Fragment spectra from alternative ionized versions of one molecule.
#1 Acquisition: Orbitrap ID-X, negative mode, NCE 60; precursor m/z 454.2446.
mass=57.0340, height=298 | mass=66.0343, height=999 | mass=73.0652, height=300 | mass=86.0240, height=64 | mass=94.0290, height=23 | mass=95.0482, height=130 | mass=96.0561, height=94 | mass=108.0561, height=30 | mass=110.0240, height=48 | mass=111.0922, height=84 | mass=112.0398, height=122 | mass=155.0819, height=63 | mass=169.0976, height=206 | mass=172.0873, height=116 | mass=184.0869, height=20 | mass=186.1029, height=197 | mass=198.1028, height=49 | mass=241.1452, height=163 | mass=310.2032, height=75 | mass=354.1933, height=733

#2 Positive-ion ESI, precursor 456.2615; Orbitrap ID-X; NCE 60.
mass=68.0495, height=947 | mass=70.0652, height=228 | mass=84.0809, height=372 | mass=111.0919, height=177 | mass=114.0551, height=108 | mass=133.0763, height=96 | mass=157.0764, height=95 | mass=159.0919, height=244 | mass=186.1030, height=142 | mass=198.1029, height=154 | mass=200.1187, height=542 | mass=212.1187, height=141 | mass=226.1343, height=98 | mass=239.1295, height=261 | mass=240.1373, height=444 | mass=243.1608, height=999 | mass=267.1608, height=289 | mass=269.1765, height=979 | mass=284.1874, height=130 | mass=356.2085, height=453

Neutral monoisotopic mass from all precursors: 455.2519 from 454.2446 as [M-H]-, 455.2542 from 456.2615 as [M+H]+.
formula	C24H33N5O4
fragments	from the [M+H]+ precursor, 356.2085 C19H26N5O2+; 269.1765 C16H21N4+; 243.1608 C14H19N4+; 200.1187 C12H14N3+; 68.0495 C4H6N+
smiles	c1cccc(-n2nc(C)cc2N2CCN(C3CC(C(=O)O)N(C(=O)OC(C)(C)C)C3)CC2)c1
